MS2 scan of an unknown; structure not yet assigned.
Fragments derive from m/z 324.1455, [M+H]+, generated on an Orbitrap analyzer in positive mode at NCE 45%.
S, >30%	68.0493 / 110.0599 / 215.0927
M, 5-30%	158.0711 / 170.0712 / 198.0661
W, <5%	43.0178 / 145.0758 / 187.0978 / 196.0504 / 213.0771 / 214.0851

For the [M+H]+ case the neutral comes to 324.1455 - 1.0073 = 323.1382 Da.
Mass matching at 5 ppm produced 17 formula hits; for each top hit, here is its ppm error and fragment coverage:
C17H17N5O2 0.0 ppm, 100%
C13H22FNO7 +0.6 ppm, 90%
C9H19ClFN9O -0.9 ppm, 97%
C9H21N7O4S +2.0 ppm, 97%
C14H18FN5O3 -3.5 ppm, 96%
The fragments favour C17H17N5O2 (0.0 ppm; RDBE 12).
Taking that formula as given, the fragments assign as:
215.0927 C11H11N4O+, loss of C6H7NO
198.0661 C11H8N3O+, loss of C6H10N2O
187.0978 C10H11N4+, loss of C7H7NO2
170.0712 C10H8N3+, loss of C7H10N2O2
158.0711 C9H8N3+, loss of C8H10N2O2
110.0599 C6H8NO+, loss of C11H10N4O
68.0493 C4H6N+, loss of C13H12N4O2
Rough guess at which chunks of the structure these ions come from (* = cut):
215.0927 *N1CC(O)=C(c2nc3ccccc3[nH]2)C1=N
198.0661 *CC(O)=C(C(*)=N)c1nc2ccccc2[nH]1
110.0599 *Cc1c(C)noc1C
Pretty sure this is C1(O)=C(c2nc3ccccc3[nH]2)C(=N)N(Cc2c(C)noc2C)C1 - formula checks out as C17H17N5O2.
